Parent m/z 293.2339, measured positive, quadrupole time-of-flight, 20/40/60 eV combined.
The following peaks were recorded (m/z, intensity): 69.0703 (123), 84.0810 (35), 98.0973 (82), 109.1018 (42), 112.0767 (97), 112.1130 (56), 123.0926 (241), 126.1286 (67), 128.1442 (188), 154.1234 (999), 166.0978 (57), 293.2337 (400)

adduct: [M+H]+
formula: C16H28N4O
smiles: N(CCc1cnn(C)c1C)C(=O)N1CCC(C)CC(C)C1
